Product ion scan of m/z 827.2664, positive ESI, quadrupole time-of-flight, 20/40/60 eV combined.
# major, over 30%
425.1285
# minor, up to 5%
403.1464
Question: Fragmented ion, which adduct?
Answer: [2M+Na]+
Question: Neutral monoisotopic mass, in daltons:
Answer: 402.1380
Question: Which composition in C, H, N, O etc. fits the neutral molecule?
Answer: C24H19FN2O3
Question: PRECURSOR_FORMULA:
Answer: C48H38F2N4NaO6+
Question: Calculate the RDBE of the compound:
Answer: 16
